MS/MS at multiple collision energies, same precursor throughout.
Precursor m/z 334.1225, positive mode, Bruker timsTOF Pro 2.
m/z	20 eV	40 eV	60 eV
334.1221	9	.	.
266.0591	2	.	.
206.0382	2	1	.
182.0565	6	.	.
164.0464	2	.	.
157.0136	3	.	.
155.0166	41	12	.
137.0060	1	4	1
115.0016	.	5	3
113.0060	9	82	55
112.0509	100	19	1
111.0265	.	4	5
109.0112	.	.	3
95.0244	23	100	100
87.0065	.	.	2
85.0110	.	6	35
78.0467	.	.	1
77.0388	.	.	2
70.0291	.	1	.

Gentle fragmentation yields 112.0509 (C4H6N3O+) as the main ion, while stronger fragmentation makes 95.0244 (C4H3N2O+) the main ion.
Precursor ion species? [M+H]+. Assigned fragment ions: 155.0166 C7H7O2S+, 112.0509 C4H6N3O+, 95.0244 C4H3N2O+, 85.0110 C4H5S+. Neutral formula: C16H19N3O3S. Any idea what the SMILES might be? O=C(O)CC(NC(=O)c1ccnn1C1CCCC1)c1cccs1.
